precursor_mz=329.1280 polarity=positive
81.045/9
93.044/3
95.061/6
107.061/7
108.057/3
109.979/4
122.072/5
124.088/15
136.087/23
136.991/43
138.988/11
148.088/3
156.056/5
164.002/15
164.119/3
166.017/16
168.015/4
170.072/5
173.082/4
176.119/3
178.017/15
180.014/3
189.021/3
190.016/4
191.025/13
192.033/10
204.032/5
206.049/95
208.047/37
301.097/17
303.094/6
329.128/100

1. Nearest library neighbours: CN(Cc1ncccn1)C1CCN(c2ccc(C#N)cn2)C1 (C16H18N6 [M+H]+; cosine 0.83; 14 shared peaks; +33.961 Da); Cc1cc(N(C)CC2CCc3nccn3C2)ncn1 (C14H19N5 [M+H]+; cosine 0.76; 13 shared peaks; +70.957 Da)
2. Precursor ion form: [M+H]+
3. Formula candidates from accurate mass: C16H17ClN6 (+1.2 ppm), C14H13FN8O (+3.3 ppm), C12H25ClN2O4S (-5.0 ppm), C10H19ClF2N6O2 (-5.7 ppm), C15H24ClF3S (-9.8 ppm); 59 CHNOPSFCl formulas within 10 ppm
4. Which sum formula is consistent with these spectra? C16H17ClN6
5. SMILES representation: CN(Cc1ncccn1)C1CCN(c2ncc(C#N)cc2Cl)C1
6. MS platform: Bruker timsTOF Pro 2
7. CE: 20/40/60 eV combined
8. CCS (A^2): 173.8
